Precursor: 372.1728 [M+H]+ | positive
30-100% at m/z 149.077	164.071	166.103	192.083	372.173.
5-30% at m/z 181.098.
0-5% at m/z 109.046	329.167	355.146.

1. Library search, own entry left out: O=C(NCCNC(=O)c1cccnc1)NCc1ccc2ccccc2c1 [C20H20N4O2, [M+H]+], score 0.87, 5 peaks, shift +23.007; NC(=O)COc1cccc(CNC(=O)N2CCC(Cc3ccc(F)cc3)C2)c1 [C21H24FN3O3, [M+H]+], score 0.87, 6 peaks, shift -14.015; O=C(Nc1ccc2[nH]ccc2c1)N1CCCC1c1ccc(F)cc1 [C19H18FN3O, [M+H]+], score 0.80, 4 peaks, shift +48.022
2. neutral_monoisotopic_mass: 371.1645
3. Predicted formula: C20H22FN3O3
4. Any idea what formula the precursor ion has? C20H23FN3O3+
5. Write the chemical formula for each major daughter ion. 192.083 C11H11FNO+, 166.103 C10H13FN+, 164.071 C9H10NO2+
6. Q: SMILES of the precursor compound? NC(=O)COc1cccc(CNC(=O)N2CCCC2c2cccc(F)c2)c1
7. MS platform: Bruker timsTOF Pro 2
8. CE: 20 eV
9. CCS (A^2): 176.4
